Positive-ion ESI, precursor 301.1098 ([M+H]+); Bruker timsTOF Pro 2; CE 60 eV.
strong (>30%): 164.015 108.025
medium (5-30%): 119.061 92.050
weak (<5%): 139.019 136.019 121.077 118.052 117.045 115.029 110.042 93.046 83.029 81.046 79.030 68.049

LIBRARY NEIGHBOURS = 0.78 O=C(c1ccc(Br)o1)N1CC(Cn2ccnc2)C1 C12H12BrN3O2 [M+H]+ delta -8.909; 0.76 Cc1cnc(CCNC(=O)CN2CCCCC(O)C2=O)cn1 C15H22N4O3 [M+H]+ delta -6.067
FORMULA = C15H13FN4O2
NAME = N-(4-carbamoyl-3-fluorophenyl)-2-cyclopropylpyrimidine-4-carboxamide
SMILES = NC(=O)c1ccc(NC(=O)c2ccnc(C3CC3)n2)cc1F
